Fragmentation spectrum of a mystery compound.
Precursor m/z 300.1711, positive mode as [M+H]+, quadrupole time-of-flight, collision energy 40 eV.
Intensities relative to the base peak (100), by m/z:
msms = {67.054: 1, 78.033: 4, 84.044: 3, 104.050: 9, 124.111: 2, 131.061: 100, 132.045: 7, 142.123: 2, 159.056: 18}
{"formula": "C17H21N3O2", "groups": "amide; pyridine; morpholine; pyrazole", "smiles": "CC1CN(C(=O)Cc2cnn3ccccc23)CC(C2CC2)O1"}
